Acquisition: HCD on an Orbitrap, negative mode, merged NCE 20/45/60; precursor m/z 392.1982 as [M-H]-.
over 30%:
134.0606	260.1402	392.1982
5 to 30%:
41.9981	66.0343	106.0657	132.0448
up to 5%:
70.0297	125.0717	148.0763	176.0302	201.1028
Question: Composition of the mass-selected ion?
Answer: C23H26N3O3-
Question: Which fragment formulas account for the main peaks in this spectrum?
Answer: 260.1402 C14H18N3O2-, 134.0606 C8H8NO-, 41.9981 CNO-
Question: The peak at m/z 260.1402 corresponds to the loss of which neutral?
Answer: C9H8O
Question: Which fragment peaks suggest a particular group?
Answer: 41.9981 = cyanate
Question: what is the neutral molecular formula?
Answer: C23H27N3O3
Question: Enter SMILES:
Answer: O=C(NC1CCN(C(=O)CCc2ccccc2)CC1)c1cc(C2CC2)[nH]c(=O)c1
